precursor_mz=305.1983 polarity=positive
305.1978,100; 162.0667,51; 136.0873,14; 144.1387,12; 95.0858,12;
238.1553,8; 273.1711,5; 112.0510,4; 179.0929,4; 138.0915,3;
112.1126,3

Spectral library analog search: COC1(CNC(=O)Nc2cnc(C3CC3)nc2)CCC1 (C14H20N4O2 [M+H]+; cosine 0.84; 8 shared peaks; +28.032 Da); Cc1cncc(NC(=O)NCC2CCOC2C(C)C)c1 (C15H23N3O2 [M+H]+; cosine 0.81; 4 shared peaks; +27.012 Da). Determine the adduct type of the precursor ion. [M+H]+. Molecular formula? C16H24N4O2. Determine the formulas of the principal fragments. 162.0667 C8H8N3O+, 144.1387 C8H18NO+, 136.0873 C7H10N3+. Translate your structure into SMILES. COCCC1(CNC(=O)Nc2cnc(C3CC3)nc2)CCC1. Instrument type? Bruker timsTOF Pro 2. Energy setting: 20 eV. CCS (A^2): 180.1.
